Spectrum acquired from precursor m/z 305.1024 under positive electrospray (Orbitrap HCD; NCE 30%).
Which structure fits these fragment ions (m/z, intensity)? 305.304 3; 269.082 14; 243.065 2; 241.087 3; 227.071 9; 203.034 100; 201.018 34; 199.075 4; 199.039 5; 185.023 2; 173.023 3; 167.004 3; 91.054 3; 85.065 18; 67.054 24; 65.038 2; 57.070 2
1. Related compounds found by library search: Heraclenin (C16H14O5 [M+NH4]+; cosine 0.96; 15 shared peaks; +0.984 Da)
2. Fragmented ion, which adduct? [M+H]+
3. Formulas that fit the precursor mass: C16H16O6 (+1.4 ppm), C10H22Cl2N2O4 (-1.8 ppm), C13H17FO7 (-2.3 ppm), C8H14FN8O2P (-3.3 ppm); 28 CHNOPSFCl formulas within 5 ppm
4. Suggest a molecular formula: C16H16O6
5. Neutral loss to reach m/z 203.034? C5H10O2
6. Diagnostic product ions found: 57.070 = butyl cation
7. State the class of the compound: Coumarins and derivatives / Furanocoumarins
8. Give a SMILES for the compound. CC(C)(O)C(O)COc1c2occc2cc2ccc(=O)oc12
9. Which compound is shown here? Heraclenol
10. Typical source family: Rutaceae
